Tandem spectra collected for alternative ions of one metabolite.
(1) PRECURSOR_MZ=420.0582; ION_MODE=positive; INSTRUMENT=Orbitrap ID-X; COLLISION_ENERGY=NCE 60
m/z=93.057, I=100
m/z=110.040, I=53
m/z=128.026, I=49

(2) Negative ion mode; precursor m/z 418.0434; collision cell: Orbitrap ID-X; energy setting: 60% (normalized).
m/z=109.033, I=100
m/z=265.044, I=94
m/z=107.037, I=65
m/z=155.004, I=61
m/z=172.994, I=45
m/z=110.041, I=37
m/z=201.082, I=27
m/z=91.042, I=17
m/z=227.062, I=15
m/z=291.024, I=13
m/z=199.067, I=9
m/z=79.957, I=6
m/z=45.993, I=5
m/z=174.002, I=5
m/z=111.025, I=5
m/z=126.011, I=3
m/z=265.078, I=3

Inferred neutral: 419.0509 from 420.0582 as [M+H]+, 419.0507 from 418.0434 as [M-H]-
Elemental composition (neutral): C19H15ClFN3O3S
For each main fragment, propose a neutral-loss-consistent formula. from the [M-H]- precursor, 126.011 C6H5ClN-, 110.041 C6H5FN-, 91.042 C6H5N-, 79.957 O3S-
So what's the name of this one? 4-{[(4-chloroanilino)carbonyl]amino}-N-(4-fluorophenyl)benzenesulfonamide
In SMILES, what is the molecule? O=C(Nc1ccc(Cl)cc1)Nc1ccc(S(=O)(=O)Nc2ccc(F)cc2)cc1
